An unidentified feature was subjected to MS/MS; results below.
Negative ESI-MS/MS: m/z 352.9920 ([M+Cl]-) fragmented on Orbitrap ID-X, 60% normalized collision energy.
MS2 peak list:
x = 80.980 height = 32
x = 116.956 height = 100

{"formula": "C15H11ClN2O2S", "smiles": "c1c(CNC(=O)c2ccc(Cl)s2)cncc1-c1ccoc1"}
